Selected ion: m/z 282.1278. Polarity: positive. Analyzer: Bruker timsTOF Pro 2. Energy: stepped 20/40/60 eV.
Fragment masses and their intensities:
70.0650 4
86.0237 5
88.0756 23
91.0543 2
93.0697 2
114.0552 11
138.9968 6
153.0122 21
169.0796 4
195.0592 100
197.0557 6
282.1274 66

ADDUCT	[M+H]+
FORMULA	C13H19N3O2S
SMILES	CC1CCc2nc(NC(=O)N3CCC(O)C3)sc2C1
